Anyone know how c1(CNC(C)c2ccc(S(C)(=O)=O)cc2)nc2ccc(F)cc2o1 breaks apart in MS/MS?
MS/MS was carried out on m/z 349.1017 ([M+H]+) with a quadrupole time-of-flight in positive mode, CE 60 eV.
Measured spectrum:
150.0349,100 [C8H5FNO+] 121.0647,76 77.0387,71 [C6H5+] 103.0545,70 [C8H7+] 91.0541,57 [C7H7+] 122.0404,38 [C7H5FN+] 93.0697,35 138.0345,15 [C7H5FNO+] 95.0295,10 78.0472,6 110.0156,5 92.0614,5 102.0335,4 [C7H4N+] 83.0296,3 102.0466,3 [C8H6+] 111.0242,2
